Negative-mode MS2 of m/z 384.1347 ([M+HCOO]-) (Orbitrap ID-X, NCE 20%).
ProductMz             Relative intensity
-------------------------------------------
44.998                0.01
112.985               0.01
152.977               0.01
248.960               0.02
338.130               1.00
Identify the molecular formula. C22H17N3O. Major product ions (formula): 338.130 C22H16N3O-. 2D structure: CC(=O)Nc1ccc2nc(-c3ccccc3)c(-c3ccccc3)nc2c1.
